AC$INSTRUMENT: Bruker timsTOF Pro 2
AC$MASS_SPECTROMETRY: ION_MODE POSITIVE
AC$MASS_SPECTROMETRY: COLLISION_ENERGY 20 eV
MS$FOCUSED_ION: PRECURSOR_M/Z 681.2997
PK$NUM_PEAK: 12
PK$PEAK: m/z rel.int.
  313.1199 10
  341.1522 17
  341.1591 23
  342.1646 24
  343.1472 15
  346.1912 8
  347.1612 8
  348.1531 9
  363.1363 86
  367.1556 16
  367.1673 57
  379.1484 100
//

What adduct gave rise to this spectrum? [2M+H]+. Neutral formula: C16H24N2O4S. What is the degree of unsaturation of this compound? 6. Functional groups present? amide; sulfone. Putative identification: 2-(methanesulfonylmethyl)-N-{1,7,7-trimethylbicyclo[2.2.1]heptan-2-yl}-1,3-oxazole-4-carboxamide. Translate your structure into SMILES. CC1(C)C2CCC1(C)C(NC(=O)c1coc(CS(C)(=O)=O)n1)C2.
